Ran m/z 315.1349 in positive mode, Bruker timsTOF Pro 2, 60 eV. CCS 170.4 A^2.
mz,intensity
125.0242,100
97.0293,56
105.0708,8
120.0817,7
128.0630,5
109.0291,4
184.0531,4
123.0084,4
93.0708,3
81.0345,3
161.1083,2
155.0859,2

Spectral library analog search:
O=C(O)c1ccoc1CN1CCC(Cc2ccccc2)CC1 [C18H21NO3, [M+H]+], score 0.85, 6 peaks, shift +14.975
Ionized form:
[M+H]+
Which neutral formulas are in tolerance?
C12H21F3N2O2S (+0.1 ppm), C17H18N2O4 (+3.1 ppm), C17H19ClN4 (-7.0 ppm), C10H15FN8O3 (+8.0 ppm), C17H21ClF2O (+8.7 ppm); 48 CHNOPSFCl formulas within 10 ppm
What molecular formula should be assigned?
C17H18N2O4
SMILES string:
Cc1cccc(C2C(=O)NCCN2Cc2occc2C(=O)O)c1
